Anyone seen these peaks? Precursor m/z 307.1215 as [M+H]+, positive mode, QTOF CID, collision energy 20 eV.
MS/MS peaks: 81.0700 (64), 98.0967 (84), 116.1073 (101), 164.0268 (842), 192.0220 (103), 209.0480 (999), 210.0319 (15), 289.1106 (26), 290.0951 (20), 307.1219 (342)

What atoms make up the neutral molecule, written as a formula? C16H19ClN2O2
Deduced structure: O=C(Cc1c[nH]c2ccc(Cl)cc12)NC1(CO)CCCC1
